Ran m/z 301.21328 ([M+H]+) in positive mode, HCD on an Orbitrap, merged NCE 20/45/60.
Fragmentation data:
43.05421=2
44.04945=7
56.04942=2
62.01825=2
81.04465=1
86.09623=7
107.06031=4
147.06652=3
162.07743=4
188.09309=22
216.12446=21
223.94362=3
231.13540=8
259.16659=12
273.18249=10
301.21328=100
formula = C16H24N6
smiles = CC(C)N1CCN(c2ccc3nnc(C4CCC4)n3n2)CC1
name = 1-{3-CYCLOBUTYL-[1,2,4]TRIAZOLO[4,3-B]PYRIDAZIN-6-YL}-4-(PROPAN-2-YL)PIPERAZINE
